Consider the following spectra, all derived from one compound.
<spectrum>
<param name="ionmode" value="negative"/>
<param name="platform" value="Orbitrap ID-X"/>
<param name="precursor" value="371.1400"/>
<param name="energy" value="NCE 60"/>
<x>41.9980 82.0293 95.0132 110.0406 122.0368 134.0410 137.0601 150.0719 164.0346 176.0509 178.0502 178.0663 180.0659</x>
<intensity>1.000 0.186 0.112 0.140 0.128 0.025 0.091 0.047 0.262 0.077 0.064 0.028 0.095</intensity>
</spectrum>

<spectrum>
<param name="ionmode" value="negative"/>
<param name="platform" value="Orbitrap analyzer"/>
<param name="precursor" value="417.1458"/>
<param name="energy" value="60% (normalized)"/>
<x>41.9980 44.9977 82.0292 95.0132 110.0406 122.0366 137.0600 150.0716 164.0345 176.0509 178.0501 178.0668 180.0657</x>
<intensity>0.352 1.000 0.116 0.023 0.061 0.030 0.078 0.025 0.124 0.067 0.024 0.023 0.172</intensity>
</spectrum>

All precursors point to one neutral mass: 372.1473 from 371.1400 as [M-H]-, 372.1476 from 417.1458 as [M+HCOO]-.
What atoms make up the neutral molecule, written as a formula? C20H21FN2O4. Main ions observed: from the [M-H]- precursor, 164.0346 C8H6NO3-, 122.0368 C7H6O2-, 110.0406 C6H5FN-, 82.0293 C4H4NO-, 41.9980 CNO-. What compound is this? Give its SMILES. COc1cc(OC)cc(C(=O)NCC2CC(=O)N(c3ccc(F)cc3)C2)c1.
